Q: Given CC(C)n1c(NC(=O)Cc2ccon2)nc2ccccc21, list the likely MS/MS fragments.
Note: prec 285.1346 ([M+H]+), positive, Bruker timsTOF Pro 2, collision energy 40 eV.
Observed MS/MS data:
# Tall, > 30 %
134.0718 [C7H8N3+] / 160.0510 [C8H6N3O+]
# Medium, 5–30 %
110.0243 [C5H4NO2+]
# Short, ≤ 5 %
82.0295 [C4H4NO+] / 92.0502 / 132.0563 [C7H6N3+] / 176.1189 [C10H14N3+] / 202.0980 [C11H12N3O+]
Ion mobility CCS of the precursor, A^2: 163.0
